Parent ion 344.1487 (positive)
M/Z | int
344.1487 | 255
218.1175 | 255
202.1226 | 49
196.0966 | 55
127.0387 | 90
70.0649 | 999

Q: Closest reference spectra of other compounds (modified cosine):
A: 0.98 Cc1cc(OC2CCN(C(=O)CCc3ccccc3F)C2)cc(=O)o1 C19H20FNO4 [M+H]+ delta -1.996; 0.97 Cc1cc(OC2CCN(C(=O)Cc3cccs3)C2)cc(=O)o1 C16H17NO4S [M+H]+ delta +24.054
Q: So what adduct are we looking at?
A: [M+H]+
Q: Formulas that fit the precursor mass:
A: C11H25N3O7S (+0.3 ppm), C13H22N5O4P (+1.4 ppm), C19H21NO5 (-1.6 ppm), C10H20F3N7OS (+3.5 ppm), C16H22FNO6 (-4.9 ppm); 26 CHNOPSFCl formulas within 5 ppm
Q: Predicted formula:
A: C19H21NO5
Q: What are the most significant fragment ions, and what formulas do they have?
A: 218.1175 C13H16NO2+; 202.1226 C13H16NO+; 196.0966 C10H14NO3+; 127.0387 C6H7O3+; 70.0649 C4H8N+
Q: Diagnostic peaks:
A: 70.0649 = pyrrolinium (proline/pyrrolidine immonium)
Q: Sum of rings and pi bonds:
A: 10
Q: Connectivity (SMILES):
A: COc1cccc(CC(=O)N2CCC(Oc3cc(C)oc(=O)c3)C2)c1
Q: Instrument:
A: Orbitrap ID-X
Q: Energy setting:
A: NCE 20
